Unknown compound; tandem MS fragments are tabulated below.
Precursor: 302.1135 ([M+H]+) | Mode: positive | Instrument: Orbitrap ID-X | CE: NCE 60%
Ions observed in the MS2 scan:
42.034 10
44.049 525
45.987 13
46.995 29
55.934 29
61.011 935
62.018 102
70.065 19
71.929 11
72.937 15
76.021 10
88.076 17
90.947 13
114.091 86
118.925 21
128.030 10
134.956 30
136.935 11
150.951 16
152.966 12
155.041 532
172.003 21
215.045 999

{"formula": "C13H17F2N3OS", "smiles": "c1c(F)cc(F)cc1NC(=S)NCCN1CCOCC1"}
